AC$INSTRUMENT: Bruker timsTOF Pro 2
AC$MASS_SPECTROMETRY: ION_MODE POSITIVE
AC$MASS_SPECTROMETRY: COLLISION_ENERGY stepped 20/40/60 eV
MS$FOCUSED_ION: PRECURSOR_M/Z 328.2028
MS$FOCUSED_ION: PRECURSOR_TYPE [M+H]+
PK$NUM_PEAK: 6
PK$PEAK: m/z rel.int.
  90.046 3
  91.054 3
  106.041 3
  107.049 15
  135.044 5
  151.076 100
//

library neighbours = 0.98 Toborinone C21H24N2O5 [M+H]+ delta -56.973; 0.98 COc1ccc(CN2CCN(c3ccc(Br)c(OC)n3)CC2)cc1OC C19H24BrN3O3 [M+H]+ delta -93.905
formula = C19H25N3O2
diagnostic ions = 107.049 = hydroxybenzyl; 91.054 = benzyl/tropylium
smiles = COc1ccc(CNC2CCN(c3ccccn3)CC2)cc1OC
name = N-[(3,4-dimethoxyphenyl)methyl]-1-(pyridin-2-yl)piperidin-4-amine
